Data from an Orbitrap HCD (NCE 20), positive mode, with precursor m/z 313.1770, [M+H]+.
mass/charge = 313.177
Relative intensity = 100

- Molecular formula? C16H20N6O
